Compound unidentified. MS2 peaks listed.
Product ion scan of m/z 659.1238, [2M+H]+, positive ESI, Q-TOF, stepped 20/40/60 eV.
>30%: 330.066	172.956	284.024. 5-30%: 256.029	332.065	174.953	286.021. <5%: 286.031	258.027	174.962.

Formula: C15H17Cl2NO3
Name: ethyl 1-(3,5-dichlorobenzoyl)piperidine-3-carboxylate
Smiles: CCOC(=O)C1CCCN(C(=O)c2cc(Cl)cc(Cl)c2)C1
